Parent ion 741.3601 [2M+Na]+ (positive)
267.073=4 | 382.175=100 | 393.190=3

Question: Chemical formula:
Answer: C19H25N3O4
Question: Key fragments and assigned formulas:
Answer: 267.073 C13H12N2NaO3+
Question: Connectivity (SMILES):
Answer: COc1ccc(-c2nc(CCNC(=O)NC3CCC(O)CC3)co2)cc1
Question: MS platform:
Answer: Bruker timsTOF Pro 2
Question: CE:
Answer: 60 eV
Question: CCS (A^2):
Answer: 268.6
